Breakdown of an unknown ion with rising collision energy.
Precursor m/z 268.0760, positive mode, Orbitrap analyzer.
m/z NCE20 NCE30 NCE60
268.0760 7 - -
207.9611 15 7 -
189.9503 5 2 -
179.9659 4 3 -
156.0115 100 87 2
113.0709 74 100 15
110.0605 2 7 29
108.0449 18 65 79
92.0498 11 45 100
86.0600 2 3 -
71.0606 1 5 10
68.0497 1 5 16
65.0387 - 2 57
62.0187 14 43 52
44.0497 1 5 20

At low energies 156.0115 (C6H6NO2S+) dominates the spectrum; 92.0498 (C6H6N+) does so at high energies.
Question: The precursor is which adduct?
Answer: [M+H]+
Question: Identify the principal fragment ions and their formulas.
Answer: 156.0115 C6H6NO2S+, 113.0709 C5H9N2O+, 92.0498 C6H6N+, 71.0606 C3H7N2+, 68.0497 C4H6N+
Question: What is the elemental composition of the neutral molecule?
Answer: C11H13N3O3S
Question: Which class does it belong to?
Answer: Benzenesulfonamides
Question: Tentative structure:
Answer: Cc1noc(NS(=O)(=O)c2ccc(N)cc2)c1C
Question: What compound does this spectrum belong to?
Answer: sulfisoxazole
